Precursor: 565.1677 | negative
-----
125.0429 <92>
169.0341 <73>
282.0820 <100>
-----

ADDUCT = [2M-H]-
FORMULA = C13H17NO4S
FRAGMENTS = 282.0820 C13H16NO4S-; 125.0429 C7H9S-
GROUPS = carboxylic acid, amide, morpholine, thiophene
SMILES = CCc1cc(C(=O)N2CCOCC2C(=O)O)sc1C
NAME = 4-(4-ethyl-5-methylthiophene-2-carbonyl)morpholine-3-carboxylic acid
INSTRUMENT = Bruker timsTOF Pro 2
COLLISION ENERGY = 20/40/60 eV combined
CCS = 225.0
